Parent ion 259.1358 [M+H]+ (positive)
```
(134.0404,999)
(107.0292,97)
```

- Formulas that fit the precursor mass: C14H15FN4 (+1.7 ppm), C11H16F2N4O (-2.7 ppm), C13H20ClFN2 (-5.4 ppm), C8H17F3N4O2 (-7.1 ppm); 12 CHNOPSFCl formulas within 10 ppm
- Neutral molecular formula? C14H15FN4
- Assigned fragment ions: 134.0404 C8H5FN+; 107.0292 C7H4F+
- Tentative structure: n1(CC(C)NCc2ccc(C#N)cc2F)cccn1
- Which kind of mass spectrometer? Bruker timsTOF Pro 2
- CE: 40 eV
- CCS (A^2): 160.9
